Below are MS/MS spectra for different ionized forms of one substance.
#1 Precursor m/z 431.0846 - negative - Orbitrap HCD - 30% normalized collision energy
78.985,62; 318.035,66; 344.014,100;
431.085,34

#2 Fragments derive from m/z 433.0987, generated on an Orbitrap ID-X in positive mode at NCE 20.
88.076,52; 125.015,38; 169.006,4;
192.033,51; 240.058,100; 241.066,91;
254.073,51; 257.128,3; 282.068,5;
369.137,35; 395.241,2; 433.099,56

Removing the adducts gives 432.0919 from 431.0846 as [M-H]-; 432.0914 from 433.0987 as [M+H]+.
{"formula": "C21H21ClN2O4S", "fragments": "from the [M-H]- precursor, 344.014 C17H11ClNO3S-; 318.035 C16H13ClNO2S-; 78.985 CH3O2S-", "smiles": "O=C(CS(=O)(=O)c1cn(Cc2ccc(Cl)cc2)c2ccccc12)N1CCOCC1"}
